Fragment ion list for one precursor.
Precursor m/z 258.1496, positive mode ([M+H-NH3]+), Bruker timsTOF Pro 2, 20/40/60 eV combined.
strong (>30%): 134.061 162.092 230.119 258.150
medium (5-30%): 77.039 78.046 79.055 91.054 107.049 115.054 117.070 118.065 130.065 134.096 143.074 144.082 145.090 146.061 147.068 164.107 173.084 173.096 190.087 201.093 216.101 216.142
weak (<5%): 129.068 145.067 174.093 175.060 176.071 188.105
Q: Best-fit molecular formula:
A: C16H22N2O2
Q: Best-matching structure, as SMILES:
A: NC1(CC(=O)N2CC(C)Oc3cc(C)ccc32)CCC1
